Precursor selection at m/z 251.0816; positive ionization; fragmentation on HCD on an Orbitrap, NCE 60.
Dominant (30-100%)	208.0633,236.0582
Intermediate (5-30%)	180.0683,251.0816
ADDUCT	[M+H]+
NEUTRAL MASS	250.0742
PRECURSOR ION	C15H11N2O2+
FRAGMENTS	236.0582 C14H8N2O2+, 208.0633 C13H8N2O+
NEUTRAL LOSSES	CH3 (a methyl radical) to 236.0582
FORMULA	C15H10N2O2
RDBE	12
CLASS	Alkaloids and derivatives / Indolonaphthyridine alkaloids
NP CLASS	Alkaloids; Tryptophan alkaloids; Carboline alkaloids
GROUPS	methoxy, benzene ring, pyridine, indole
NAME	9-Methoxycanthin-6-one
SMILES	COc1ccc2c3ccnc4ccc(=O)n(c2c1)c43
